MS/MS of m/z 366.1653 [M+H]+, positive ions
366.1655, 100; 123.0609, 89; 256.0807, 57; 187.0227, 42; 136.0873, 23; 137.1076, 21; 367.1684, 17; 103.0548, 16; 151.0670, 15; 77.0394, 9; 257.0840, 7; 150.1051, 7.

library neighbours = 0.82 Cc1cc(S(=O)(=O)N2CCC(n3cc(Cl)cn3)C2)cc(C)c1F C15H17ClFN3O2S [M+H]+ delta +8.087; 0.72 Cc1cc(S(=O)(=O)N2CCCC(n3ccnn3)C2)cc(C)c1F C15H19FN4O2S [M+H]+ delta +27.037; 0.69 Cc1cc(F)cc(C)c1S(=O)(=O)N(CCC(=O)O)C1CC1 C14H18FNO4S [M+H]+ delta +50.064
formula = C18H24FN3O2S
fragments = 256.0807 C12H15FNO2S+, 187.0227 C8H8FO2S+, 123.0609 C8H8F+
smiles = Cc1cc(S(=O)(=O)N2CCCC2c2c(C)nn(C)c2C)cc(C)c1F
instrument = Bruker timsTOF Pro 2
collision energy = 20/40/60 eV combined
ccs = 187.5
